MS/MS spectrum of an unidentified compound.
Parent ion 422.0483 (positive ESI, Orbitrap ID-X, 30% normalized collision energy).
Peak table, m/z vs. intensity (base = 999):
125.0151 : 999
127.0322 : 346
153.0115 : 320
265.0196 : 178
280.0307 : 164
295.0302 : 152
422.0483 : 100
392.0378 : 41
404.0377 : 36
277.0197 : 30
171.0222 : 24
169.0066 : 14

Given [M+H]+, one obtains M = 422.0483 - 1.0073 = 421.0410 Da.
Formula: C19H17Cl2N3O2S, -2.0 ppm, RDBE 12 (one of 132 candidates at 5 ppm).
Peak-by-peak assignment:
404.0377 C19H16Cl2N3OS+, loss of water (H2O)
392.0378 C18H16Cl2N3OS+, loss of formaldehyde (CH2O)
295.0302 C13H12ClN2O2S+, loss of C6H6ClN
280.0307 C12H11ClN3OS+, loss of C7H7ClO
277.0197 C13H10ClN2OS+, loss of C6H8ClNO
265.0196 C12H10ClN2OS+, loss of C7H8ClNO
153.0115 C6H5N2OS+, loss of C13H13Cl2NO
127.0322 C5H7N2S+, loss of C14H11Cl2NO2
125.0151 C7H6Cl+, loss of C12H12ClN3O2S; chlorobenzyl
Candidate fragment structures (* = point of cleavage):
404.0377 *Cc1cnc(SCC(=O)Nc2cccc(Cl)c2)n1Cc1ccc(Cl)cc1
392.0378 *c1cnc(SCC(=O)Nc2cccc(Cl)c2)n1Cc1ccc(Cl)cc1
295.0302 *C(=O)CSc1ncc(CO)n1Cc1ccc(Cl)cc1
277.0197 *Cc1cnc(SCC(*)=O)n1Cc1ccc(Cl)cc1
Spectrum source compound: c1c(Cl)cccc1NC(=O)CSc1ncc(CO)n1Cc1ccc(Cl)cc1, C19H17Cl2N3O2S.
